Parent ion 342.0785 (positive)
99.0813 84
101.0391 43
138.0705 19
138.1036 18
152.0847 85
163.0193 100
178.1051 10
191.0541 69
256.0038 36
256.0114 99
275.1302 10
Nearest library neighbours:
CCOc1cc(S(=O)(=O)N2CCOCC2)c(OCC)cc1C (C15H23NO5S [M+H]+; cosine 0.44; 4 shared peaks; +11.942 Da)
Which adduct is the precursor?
[M+H]+
What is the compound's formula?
C13H15F4NO3S
Major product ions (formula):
99.0813 C6H11O+
How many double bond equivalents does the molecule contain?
5
Proposed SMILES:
O=S(=O)(NCC1CCCOC1)c1ccc(F)c(C(F)(F)F)c1
Which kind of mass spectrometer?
Bruker timsTOF Pro 2
Which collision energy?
20/40/60 eV combined
Collision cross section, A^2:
180.7
